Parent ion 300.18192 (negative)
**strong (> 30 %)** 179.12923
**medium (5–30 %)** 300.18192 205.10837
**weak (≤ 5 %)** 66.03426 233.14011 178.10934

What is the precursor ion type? [M-H]-. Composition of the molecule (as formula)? C16H23N5O. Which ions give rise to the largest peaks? 233.14011 C12H17N4O-, 205.10837 C10H13N4O-, 179.12923 C9H15N4-, 66.03426 C4H4N-. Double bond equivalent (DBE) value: 8. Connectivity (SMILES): C1(CCc2nc(NC(=O)C(C)n3cccc3)n[nH]2)CCCC1. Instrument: Orbitrap ID-X. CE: NCE 45%.
